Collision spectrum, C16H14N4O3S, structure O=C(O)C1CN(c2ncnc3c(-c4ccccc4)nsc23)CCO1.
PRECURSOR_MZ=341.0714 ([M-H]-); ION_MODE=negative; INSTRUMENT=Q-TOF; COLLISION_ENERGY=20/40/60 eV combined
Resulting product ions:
87.0087 Th, 0.053 [C3H3O3-]
214.0443 Th, 0.107 [C11H8N3S-]
226.0449 Th, 0.114 [C12H8N3S-]
228.0242 Th, 0.691
253.0553 Th, 0.379 [C13H9N4S-]
271.0666 Th, 0.719 [C13H11N4OS-]
297.0815 Th, 1.000 [C15H13N4OS-]
341.0710 Th, 0.370 [C16H13N4O3S-]
Collision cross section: 183.0
